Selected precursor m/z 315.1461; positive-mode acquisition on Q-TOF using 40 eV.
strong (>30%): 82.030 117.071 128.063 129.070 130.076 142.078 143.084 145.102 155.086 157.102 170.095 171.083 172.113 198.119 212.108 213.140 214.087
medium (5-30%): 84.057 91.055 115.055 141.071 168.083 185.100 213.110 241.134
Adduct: [M+H]+
Proposed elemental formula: C16H18N4O3
Structure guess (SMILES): Cn1nncc1C(=O)NCC1CCCc2ccc(C(=O)O)cc21
Give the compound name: 8-{[(1-methyl-1H-1,2,3-triazol-5-yl)formamido]methyl}-5,6,7,8-tetrahydronaphthalene-2-carboxylic acid
